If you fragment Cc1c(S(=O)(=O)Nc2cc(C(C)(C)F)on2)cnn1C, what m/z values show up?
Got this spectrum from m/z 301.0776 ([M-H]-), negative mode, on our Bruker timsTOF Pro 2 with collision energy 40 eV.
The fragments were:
**high (30-100%)** 159.0235, 95.0615
**low (0-5%)** 281.0714, 172.0180, 80.0500, 80.0382, 77.9661
CCS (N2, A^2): 167.3
